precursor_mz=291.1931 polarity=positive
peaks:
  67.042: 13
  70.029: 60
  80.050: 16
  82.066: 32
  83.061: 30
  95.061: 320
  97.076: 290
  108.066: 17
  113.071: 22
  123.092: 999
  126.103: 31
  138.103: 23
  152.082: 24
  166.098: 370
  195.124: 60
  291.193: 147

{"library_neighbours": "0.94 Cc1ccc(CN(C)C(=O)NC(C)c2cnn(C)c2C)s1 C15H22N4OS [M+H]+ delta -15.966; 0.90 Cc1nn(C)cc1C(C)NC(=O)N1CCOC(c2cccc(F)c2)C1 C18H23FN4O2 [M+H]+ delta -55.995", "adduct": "[M+H]+", "formula": "C14H22N6O", "precursor_ion": "C14H23N6O+", "smiles": "Cc1nn(C)cc1C(C)NC(=O)N(C)Cc1cnn(C)c1", "name": "1-[1-(1,3-dimethyl-1H-pyrazol-4-yl)ethyl]-3-methyl-3-[(1-methyl-1H-pyrazol-4-yl)methyl]urea", "instrument": "Bruker timsTOF Pro 2", "collision_energy": "20/40/60 eV combined", "ccs": "167.4"}
